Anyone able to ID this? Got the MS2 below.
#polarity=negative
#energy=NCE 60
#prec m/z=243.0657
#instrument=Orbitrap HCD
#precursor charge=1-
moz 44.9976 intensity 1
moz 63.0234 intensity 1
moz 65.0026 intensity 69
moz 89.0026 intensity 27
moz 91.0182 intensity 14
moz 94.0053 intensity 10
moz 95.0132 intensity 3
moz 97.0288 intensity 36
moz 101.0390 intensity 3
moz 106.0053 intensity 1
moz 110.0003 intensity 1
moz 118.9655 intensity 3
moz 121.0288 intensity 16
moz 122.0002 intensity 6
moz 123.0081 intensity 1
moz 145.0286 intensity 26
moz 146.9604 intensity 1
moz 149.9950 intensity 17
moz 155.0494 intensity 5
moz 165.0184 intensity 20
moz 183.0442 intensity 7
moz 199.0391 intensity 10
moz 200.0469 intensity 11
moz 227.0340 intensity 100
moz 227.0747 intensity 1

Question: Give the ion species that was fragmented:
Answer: [M-H]-
Question: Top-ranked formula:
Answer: C14H12O4
Question: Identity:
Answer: Cotoin
Question: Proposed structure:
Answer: COc1cc(O)c(C(=O)c2ccccc2)c(O)c1
